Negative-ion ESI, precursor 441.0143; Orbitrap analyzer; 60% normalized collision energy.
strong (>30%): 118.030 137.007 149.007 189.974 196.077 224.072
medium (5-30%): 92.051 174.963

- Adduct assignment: [M-H]-
- Formulas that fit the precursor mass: C11H11Cl2F3N10S (-0.5 ppm), C21H15ClN2O3S2 (+0.7 ppm), C10H15Cl2F3N6O4S (+2.5 ppm), C16H7ClF4N6O3 (+2.6 ppm), C20H4F2N8OS (+4.3 ppm); 199 CHNOPSFCl formulas within 5 ppm
- MolecularFormula: C21H15ClN2O3S2
- What's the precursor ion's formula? C21H14ClN2O3S2-
- Peak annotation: 174.963 C6H4ClO2S-, 149.007 C8H5OS-, 118.030 C7H4NO-, 92.051 C6H6N-
- Enter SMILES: O=C1C(c2ccccc2)SC(=NS(=O)(=O)c2ccc(Cl)cc2)N1c1ccccc1
- Molecule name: 4-chloro-N-[(2Z)-4-oxo-3,5-diphenyl-1,3-thiazolidin-2-ylidene]benzenesulfonamide
